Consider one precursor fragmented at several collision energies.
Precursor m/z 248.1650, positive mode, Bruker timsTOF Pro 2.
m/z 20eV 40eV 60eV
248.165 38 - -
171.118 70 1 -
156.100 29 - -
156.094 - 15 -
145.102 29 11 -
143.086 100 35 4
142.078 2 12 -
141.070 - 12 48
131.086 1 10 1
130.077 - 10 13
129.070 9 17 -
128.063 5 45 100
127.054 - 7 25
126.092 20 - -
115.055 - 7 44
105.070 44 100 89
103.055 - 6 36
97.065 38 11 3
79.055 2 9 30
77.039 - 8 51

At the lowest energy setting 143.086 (C11H11+) is the base peak; at the highest, 128.063 (C10H8+) is.
{"adduct": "[M+H]+", "formula": "C15H21NO2", "name": "N-{[4-(2-methylphenyl)oxan-4-yl]methyl}acetamide", "smiles": "O=C(C)NCC1(c2ccccc2C)CCOCC1"}
